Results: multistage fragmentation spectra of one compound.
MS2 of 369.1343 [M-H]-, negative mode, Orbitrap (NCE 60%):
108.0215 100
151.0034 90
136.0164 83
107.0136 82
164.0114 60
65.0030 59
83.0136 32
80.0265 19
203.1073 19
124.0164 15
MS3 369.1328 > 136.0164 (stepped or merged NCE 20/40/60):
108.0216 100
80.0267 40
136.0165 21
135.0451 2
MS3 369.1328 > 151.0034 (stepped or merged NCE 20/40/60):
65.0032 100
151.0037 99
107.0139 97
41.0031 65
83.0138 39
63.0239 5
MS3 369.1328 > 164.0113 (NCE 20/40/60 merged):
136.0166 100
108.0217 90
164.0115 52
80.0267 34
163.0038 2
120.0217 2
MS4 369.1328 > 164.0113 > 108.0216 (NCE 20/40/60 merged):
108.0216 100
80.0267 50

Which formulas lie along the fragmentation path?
C21H21O6- -(C14H17O3)-> C7H4O3-
C21H21O6- -(C14H18O2)-> C7H3O4-
C21H21O6- -(C13H17O2)-> C8H4O4- -(C2O2)-> C6H4O2-
Empirical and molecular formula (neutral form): C21H22O6
Name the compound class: Flavonoids / Flavans
What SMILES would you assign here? COc1cc(C2CC(=O)c3c(O)cc(O)cc3O2)cc(CC=C(C)C)c1O
Compound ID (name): 5'-Prenylhomoeriodictyol
Dominant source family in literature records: Fabaceae
